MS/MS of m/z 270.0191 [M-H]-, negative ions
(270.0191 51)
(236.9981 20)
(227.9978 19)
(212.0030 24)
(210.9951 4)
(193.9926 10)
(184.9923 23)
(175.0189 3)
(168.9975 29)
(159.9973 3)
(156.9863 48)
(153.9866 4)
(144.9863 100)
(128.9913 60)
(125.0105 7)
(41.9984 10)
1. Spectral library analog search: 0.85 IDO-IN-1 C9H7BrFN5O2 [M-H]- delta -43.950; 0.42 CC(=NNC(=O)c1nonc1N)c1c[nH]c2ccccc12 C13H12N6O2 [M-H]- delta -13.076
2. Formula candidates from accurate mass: C8H7FN5O3P (-2.5 ppm), C12H14ClNS2 (+2.8 ppm), C9H7ClFN5O2 (-3.2 ppm); 18 CHNOPSFCl formulas within 5 ppm
3. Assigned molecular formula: C9H7ClFN5O2
4. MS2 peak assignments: 184.9923 C7H3ClFN2O-, 168.9975 C7H3ClFN2-, 128.9913 C6H3ClF-
5. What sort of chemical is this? Benzene and substituted derivatives / Halobenzenes
6. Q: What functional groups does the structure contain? benzene ring; aryl fluoride; aryl chloride
7. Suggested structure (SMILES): Nc1nonc1C(=Nc1ccc(F)c(Cl)c1)NO
8. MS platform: Orbitrap ID-X
9. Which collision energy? NCE 20
